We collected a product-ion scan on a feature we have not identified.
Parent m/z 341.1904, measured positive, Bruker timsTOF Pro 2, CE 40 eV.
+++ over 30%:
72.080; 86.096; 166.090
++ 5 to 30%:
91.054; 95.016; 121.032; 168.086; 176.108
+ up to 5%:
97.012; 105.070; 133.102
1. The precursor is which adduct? [M+H]+
2. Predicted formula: C17H28N2O3S
3. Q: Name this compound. 3-ethyl-3-(1-methanesulfonylpropan-2-yl)-1-(2-methyl-2-phenylpropyl)urea
4. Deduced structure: C(C)(CS(C)(=O)=O)N(CC)C(=O)NCC(C)(C)c1ccccc1
